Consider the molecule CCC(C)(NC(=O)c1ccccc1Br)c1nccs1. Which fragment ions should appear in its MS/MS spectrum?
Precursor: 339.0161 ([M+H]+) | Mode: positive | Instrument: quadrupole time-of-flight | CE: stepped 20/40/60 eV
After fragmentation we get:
98.007 = 13; 99.015 = 6; 125.031 = 9 (C6H7NS+); 140.054 = 100 (C7H10NS+); 154.950 = 9 (C6H4Br+); 182.946 = 12; 199.971 = 5 (C7H7BrNO+); 339.017 = 5 (C14H16BrN2OS+)
